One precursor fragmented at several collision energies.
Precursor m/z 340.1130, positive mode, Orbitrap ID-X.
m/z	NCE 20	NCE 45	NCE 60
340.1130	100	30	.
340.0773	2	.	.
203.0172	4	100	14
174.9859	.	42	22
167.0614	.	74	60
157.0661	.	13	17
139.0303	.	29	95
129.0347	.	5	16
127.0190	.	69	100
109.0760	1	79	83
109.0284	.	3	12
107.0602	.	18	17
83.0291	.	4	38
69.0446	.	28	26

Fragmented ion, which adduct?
[M+H]+
Assign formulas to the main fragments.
203.0172 C8H8FO3S+, 174.9859 C6H4FO3S+, 109.0760 C6H9N2+, 107.0602 C6H7N2+, 83.0291 C5H4F+, 69.0446 C3H5N2+
Anyone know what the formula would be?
C15H18FN3O3S
Identify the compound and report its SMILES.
C(C1CN(S(=O)(=O)c2ccc(OCC)c(F)c2)C1)n1ccnc1
Q: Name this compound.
1-{[1-(4-ethoxy-3-fluorobenzenesulfonyl)azetidin-3-yl]methyl}-1H-imidazole
